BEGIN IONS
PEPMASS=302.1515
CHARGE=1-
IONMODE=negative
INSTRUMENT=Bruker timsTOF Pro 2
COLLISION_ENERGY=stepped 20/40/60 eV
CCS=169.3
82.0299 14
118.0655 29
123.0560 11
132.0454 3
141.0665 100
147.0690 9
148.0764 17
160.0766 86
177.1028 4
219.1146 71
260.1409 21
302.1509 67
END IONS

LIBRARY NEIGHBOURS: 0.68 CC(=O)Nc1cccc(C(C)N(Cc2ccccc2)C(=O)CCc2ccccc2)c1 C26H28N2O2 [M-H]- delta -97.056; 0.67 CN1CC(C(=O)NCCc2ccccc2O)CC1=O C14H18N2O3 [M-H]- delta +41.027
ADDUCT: [M-H]-
CANDIDATE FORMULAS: C11H24F3N3OS (-1.5 ppm), C16H21N3O3 (+1.6 ppm), C10H22N7O2P (+5.0 ppm); 20 CHNOPSFCl formulas within 10 ppm
FORMULA: C16H21N3O3
NAME: N-[2-(4-acetamidophenyl)ethyl]-2-(5-oxopyrrolidin-2-yl)acetamide
SMILES: CC(=O)Nc1ccc(CCNC(=O)CC2CCC(=O)N2)cc1
